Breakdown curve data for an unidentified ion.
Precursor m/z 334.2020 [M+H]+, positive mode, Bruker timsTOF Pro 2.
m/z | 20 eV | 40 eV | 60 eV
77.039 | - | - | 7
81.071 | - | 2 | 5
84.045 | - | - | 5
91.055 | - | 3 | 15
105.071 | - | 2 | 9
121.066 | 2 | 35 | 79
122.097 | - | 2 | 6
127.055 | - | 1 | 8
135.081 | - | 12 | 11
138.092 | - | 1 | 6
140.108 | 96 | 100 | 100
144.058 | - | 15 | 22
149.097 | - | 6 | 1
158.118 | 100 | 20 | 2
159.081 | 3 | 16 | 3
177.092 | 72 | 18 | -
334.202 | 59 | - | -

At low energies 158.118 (C8H16NO2+) dominates the spectrum; 140.108 (C8H14NO+) does so at high energies.
Question: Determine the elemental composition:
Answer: C19H27NO4
Question: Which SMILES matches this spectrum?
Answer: COc1ccc(CCCC(=O)N2CCCCC2CCC(=O)O)cc1
